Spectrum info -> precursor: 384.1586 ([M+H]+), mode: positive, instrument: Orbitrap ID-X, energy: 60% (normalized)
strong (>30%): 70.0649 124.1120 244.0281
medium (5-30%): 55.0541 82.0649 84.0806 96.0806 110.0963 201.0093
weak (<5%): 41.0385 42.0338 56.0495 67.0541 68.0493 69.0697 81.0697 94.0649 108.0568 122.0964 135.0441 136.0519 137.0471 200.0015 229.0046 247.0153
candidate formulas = C17H25N3O5S (-0.4 ppm), C15H27FNO7P (+1.1 ppm), C9H25Cl2F2N9O (-3.6 ppm); 49 CHNOPSFCl formulas within 5 ppm
formula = C17H25N3O5S
precursor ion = C17H26N3O5S+
class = Benzenoids > Benzene and substituted derivatives > Benzenesulfonamides
name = Veralipride
smiles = C=CCN1CCCC1CNC(=O)c1cc(S(N)(=O)=O)cc(OC)c1OC
